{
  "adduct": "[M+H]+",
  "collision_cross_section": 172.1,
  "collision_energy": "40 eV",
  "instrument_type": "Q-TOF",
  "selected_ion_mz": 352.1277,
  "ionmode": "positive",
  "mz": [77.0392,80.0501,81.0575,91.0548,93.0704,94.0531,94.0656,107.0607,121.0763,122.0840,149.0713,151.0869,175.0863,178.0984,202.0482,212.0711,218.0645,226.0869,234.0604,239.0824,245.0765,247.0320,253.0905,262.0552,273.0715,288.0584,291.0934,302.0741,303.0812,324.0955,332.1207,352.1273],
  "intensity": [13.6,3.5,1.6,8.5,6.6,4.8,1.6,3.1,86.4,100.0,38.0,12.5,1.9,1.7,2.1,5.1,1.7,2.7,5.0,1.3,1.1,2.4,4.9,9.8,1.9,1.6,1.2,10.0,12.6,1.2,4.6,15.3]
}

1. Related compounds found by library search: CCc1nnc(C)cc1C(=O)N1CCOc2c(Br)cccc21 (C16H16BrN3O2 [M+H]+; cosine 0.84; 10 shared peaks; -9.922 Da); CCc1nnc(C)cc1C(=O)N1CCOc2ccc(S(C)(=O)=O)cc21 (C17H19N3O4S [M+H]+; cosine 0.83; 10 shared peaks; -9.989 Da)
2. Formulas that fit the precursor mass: C17H16F3N3O2 (+2.7 ppm), C13H23FN3O3PS (+6.4 ppm), C14H17N5O6 (+7.2 ppm), C23H14FN3 (+9.3 ppm); 78 CHNOPSFCl formulas within 10 ppm
3. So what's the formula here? C17H16F3N3O2
4. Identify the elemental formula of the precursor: C17H17F3N3O2+
5. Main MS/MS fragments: 303.0812 C15H11F2N3O2+; 151.0869 C8H11N2O+; 149.0713 C8H9N2O+; 122.0840 C7H10N2+; 121.0763 C7H9N2+
6. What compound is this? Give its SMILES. C1CN(C(=O)c2cc(C)nnc2CC)c2cc(C(F)(F)F)ccc2O1
